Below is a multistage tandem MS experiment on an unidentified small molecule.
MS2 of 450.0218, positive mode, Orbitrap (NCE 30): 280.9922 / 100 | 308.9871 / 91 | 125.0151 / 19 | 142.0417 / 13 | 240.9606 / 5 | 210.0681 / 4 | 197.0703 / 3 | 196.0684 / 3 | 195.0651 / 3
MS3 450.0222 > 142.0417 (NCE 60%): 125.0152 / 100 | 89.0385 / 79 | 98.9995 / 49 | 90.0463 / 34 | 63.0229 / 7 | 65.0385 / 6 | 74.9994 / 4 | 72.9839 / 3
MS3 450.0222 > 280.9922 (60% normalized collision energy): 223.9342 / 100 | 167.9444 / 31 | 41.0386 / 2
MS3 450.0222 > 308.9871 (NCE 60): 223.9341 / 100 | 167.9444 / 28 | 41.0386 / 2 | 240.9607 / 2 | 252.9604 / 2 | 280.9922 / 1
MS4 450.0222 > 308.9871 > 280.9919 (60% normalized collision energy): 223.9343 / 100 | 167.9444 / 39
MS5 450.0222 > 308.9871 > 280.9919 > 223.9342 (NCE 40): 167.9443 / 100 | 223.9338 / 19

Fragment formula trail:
C19H18BrClN3O3+ -(C12H9BrN2O3)-> C7H9ClN+
C19H18BrClN3O3+ -(C8H8ClNO)-> C11H10BrN2O2+
C19H18BrClN3O3+ -(C7H8ClN)-> C12H10BrN2O3+ -(CO)-> C11H10BrN2O2+ -(C3H7N)-> C8H3BrNO2+
Anyone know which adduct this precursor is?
[M+H]+
Molecular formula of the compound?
C19H17BrClN3O3
Proposed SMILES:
c1c(Cl)cccc1CNC(=O)CCCn1c(=O)[nH]c2ccc(Br)cc2c1=O
